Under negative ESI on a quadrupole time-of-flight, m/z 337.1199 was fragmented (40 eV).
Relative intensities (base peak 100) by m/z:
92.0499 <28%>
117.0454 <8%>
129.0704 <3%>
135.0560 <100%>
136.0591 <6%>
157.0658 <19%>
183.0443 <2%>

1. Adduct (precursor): [M-H]-
2. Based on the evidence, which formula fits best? C19H18N2O4
3. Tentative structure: NC(=O)c1ccc(NC(=O)CC2(C(=O)O)Cc3ccccc3C2)cc1
